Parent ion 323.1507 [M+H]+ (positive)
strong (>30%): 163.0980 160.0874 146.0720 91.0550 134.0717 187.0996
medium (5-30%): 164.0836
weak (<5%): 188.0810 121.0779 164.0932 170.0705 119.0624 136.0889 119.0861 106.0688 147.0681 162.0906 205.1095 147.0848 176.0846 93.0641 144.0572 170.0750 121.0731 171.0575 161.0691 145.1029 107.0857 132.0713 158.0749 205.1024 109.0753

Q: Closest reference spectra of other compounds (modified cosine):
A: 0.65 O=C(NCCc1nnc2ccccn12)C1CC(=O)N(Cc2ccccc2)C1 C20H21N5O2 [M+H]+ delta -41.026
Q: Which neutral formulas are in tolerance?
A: C10H20ClFN8O (+0.5 ppm), C11H18N10S (-0.7 ppm), C18H18N4O2 (+1.4 ppm), C15H22ClF3N2 (+3.3 ppm), C14H26O6S (-4.9 ppm); 41 CHNOPSFCl formulas within 10 ppm
Q: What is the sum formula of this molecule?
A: C18H18N4O2
Q: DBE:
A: 12
Q: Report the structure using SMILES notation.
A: c1(Cc2nc(CNc3cccc(NC(C)=O)c3)no2)ccccc1
Q: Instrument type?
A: Bruker timsTOF Pro 2
Q: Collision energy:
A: 40 eV
Q: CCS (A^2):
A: 177.6
